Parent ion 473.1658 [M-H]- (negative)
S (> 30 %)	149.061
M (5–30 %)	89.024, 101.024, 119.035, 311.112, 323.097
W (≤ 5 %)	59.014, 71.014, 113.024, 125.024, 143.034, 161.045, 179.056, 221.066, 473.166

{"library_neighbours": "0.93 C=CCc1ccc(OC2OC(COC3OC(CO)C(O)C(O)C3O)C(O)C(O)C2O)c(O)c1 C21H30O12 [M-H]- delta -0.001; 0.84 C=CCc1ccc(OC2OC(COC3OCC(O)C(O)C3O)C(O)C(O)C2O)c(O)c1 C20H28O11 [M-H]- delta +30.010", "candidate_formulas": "C26H26N4O3S (+1.1 ppm), C21H30O12 (-1.4 ppm), C23H30ClF3N2OS (+2.4 ppm), C15H31F4N2O8P (-4.9 ppm); 152 CHNOPSFCl formulas within 5 ppm", "formula": "C21H30O12", "diagnostic_ions": "113.024 = hexuronic-acid or hexose ring fragment; 59.014 = acetate or sugar cross-ring ion", "rdbe": "7", "class": "Carbohydrates and carbohydrate conjugates", "groups": "alcohol; glycoside; benzene ring", "smiles": "C=CCc1ccc(OC2OC(CO)C(O)C(O)C2O)c(OC2OC(CO)C(O)C(O)C2O)c1", "name": "3,4-Dihydroxyallylbenzene 3,4-di-O-glucoside", "instrument": "Orbitrap ID-X", "collision_energy": "NCE 20"}
